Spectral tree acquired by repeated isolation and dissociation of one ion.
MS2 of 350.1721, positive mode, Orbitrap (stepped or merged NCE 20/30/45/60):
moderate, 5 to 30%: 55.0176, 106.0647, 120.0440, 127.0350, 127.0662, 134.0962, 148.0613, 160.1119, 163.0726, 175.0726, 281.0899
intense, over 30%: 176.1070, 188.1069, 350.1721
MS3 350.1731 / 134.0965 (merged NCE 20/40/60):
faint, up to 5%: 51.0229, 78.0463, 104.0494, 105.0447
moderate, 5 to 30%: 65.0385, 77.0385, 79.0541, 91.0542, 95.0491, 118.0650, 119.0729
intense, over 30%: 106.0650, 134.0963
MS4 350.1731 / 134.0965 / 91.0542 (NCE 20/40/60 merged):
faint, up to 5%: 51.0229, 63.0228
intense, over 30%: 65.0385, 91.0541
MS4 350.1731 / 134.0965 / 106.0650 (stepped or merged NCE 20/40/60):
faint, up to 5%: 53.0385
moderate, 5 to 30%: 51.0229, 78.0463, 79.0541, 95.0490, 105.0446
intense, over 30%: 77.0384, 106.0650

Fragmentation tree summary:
C18H20N7O+, minus C9H8N6O gives C9H12N+, minus C2H5N gives C7H7+
C18H20N7O+, minus C9H8N6O gives C9H12N+, minus C2H4 gives C7H8N+
- How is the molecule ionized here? [M+H]+
- Empirical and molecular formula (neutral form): C18H19N7O
- Inferred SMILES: CCN(C(=O)C1CN(c2cc(-n3cncn3)ncn2)C1)c1ccccc1
